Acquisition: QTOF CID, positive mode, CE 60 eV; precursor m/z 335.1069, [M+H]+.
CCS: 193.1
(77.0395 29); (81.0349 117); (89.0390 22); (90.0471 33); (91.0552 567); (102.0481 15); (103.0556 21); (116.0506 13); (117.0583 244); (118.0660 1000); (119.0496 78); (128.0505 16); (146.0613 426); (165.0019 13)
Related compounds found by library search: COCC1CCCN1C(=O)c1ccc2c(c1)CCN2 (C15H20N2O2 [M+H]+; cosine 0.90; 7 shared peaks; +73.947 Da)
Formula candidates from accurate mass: C19H17F3S (-2.0 ppm), C16H18N2O4S (+2.7 ppm), C8H14F4N6O4 (-4.9 ppm), C16H21ClF2OS (+7.9 ppm); 90 CHNOPSFCl formulas within 10 ppm
Formula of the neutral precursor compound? C16H18N2O4S
Formula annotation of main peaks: 146.0613 C9H8NO+; 119.0496 C8H7O+; 118.0660 C8H8N+; 117.0583 C8H7N+; 91.0552 C7H7+; 90.0471 C7H6+; 81.0349 C5H5O+
Connectivity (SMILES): N(CC)(Cc1ccoc1)S(=O)(=O)c1ccc2c(c1)C(=O)NCC2
